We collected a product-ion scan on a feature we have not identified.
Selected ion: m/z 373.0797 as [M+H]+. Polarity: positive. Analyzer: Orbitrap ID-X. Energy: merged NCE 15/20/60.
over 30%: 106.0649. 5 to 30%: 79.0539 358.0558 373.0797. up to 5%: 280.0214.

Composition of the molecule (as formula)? C17H16N4O2S2. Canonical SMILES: Cn1c2cc([S+](C)[O-])sc2c2cnn(Cc3cccc(N)c3)c(=O)c21.
